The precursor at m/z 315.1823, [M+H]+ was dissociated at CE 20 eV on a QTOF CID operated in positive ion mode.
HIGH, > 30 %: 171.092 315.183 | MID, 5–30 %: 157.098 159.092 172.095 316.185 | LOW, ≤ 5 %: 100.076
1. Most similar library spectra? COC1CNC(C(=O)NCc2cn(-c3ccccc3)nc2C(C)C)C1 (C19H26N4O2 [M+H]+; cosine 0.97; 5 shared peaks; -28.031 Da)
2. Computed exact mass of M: 314.1743
3. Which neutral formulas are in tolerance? C17H22N4O2 (+2.4 ppm), C11H24F2N4O4 (-4.9 ppm), C13H28ClFN2O3 (-7.1 ppm), C10H27FN6S2 (+8.8 ppm), C10H27N4O5P (+9.9 ppm); 28 CHNOPSFCl formulas within 10 ppm
4. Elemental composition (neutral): C17H22N4O2
5. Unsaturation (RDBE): 9
6. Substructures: amide, tertiary amine, benzene ring, morpholine, pyrazole
7. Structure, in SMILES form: CN1CCOC(C(=O)NCc2cn(C)nc2-c2ccccc2)C1
